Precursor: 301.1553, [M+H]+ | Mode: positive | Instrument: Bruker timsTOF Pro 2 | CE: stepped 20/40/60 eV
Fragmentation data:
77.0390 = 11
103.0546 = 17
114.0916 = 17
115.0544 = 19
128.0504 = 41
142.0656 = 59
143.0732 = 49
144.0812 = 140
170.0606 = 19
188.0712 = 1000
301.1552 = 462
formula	C17H20N2O3
rdbe	9
smiles	Cc1ccc2cc(C(=O)OCCC(=O)NC(C)C)ccc2n1
